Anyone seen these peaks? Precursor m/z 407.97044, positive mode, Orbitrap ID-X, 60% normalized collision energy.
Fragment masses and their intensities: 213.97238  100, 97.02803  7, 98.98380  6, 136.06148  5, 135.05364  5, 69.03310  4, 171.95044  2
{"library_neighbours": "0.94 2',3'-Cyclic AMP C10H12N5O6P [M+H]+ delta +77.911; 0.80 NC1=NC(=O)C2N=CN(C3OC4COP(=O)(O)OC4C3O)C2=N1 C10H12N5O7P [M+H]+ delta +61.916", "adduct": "[M+H]+", "formula": "C10H11BrN5O6P", "fragments": "213.97238 C5H5BrN5+; 136.06148 C5H6N5+; 135.05364 C5H5N5+; 98.98380 H4O4P+; 97.02803 C5H5O2+", "smiles": "Nc1ncnc2c1nc(Br)n2C1OC2COP(=O)(O)OC2C1O", "name": "8-Br-cAMP"}
